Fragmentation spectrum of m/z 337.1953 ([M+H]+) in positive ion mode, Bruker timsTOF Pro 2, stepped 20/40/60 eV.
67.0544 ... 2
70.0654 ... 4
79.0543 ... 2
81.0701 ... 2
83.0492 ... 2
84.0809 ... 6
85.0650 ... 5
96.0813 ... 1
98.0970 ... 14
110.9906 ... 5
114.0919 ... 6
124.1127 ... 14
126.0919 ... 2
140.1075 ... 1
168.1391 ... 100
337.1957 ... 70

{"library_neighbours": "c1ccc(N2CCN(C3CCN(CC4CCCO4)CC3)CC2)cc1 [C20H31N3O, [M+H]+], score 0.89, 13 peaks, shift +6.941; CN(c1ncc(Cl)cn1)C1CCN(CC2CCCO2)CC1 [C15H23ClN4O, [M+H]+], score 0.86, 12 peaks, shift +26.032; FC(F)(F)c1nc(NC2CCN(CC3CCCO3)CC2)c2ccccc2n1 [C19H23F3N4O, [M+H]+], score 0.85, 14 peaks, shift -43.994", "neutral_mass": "336.1871", "candidate_formulas": "C18H28N2O2S (+2.6 ppm), C23H25FO (-2.7 ppm), C23H28S (-9.4 ppm); 32 CHNOPSFCl formulas within 10 ppm", "formula": "C18H28N2O2S", "fragments": "168.1391 C10H18NO+, 124.1127 C8H14N+, 114.0919 C6H12NO+, 98.0970 C6H12N+, 84.0809 C5H10N+", "rdbe": "6", "smiles": "CCCN(C(=O)c1cccs1)C1CCN(CC2CCCO2)CC1"}
